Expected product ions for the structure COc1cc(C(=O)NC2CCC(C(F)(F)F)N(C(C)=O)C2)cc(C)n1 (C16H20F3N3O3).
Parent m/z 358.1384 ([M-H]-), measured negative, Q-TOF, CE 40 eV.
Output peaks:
Dominant [above 30% of base peak] at m/z 107.0385 / 122.0605 [C7H8NO-] / 165.0669 [C8H9N2O2-] / 191.0822 [C10H11N2O2-] / 246.1253 [C13H16N3O2-] / 276.1159 [C14H15FN3O2-] / 296.1223 / 298.1212 [C16H16N3O3-] / 316.1289 [C14H17F3N3O2-].
Intermediate [5-30%] at m/z 68.9960 [CF3-] / 120.0257 / 164.0717 [C9H10NO2-] / 175.0506 [C9H7N2O2-] / 256.1090 [C14H14N3O2-] / 318.1284 [C16H17FN3O3-] / 338.1329 [C16H18F2N3O3-].
